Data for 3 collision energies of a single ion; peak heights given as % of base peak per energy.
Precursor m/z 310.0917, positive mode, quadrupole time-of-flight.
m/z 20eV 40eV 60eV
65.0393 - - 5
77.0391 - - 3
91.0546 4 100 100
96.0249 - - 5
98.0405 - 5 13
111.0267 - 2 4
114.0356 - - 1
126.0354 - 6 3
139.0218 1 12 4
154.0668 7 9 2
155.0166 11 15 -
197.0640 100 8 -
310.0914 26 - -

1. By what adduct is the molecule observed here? [M+H]+
2. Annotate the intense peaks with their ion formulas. 155.0166 C7H7O2S+, 139.0218 C7H7OS+, 98.0405 C5H5FN+, 91.0546 C7H7+
3. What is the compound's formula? C15H16FNO3S
4. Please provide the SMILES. Cc1cccc(S(=O)(=O)CCCn2cc(F)ccc2=O)c1
